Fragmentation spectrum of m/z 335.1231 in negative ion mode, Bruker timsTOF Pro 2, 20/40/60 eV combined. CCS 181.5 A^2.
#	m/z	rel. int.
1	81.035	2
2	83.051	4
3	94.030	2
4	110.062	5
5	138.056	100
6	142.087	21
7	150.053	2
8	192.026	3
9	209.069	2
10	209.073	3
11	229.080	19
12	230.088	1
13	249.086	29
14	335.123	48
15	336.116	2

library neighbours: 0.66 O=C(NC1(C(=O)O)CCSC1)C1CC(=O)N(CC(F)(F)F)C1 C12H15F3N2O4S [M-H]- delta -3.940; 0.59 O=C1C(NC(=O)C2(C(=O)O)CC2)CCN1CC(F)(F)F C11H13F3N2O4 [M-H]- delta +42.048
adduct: [M-H]-
candidate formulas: C14H19F3N2O4 (+2.0 ppm), C12H16F4N6O (-5.3 ppm), C12H18F6N2O2 (+9.3 ppm); 62 CHNOPSFCl formulas within 10 ppm
formula: C14H19F3N2O4
fragments: 249.086 C10H12F3N2O2-; 142.087 C7H12NO2-; 138.056 C7H8NO2-
smiles: CC(CN(C(=O)C1CC(=O)N(CC(F)(F)F)C1)C1CC1)C(=O)O
